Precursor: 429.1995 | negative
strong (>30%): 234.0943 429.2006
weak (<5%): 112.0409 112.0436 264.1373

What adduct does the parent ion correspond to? [M-H]-
Neutral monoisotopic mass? 430.2057
Candidate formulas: C18H38O7S2 (+2.0 ppm), C27H27FN2O2 (+2.6 ppm), C15H33F2N6O2PS (-5.5 ppm), C14H32ClFN8O2S (+6.1 ppm), C20H32FN2O5P (+8.1 ppm); 129 CHNOPSFCl formulas within 10 ppm
MolecularFormula: C27H27FN2O2
Precursor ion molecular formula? C27H26FN2O2-
What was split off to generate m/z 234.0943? C14H13N
Groups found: amide; lactam; benzene ring; aryl fluoride
Candidate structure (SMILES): O=C(NCCc1ccc(F)cc1)C1CCC(=O)N(Cc2ccccc2)C1c1ccccc1
Give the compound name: 1-benzyl-N-[2-(4-fluorophenyl)ethyl]-6-oxo-2-phenylpiperidine-3-carboxamide
Which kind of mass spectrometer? Bruker timsTOF Pro 2
Collision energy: 20 eV
Collision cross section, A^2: 205.9
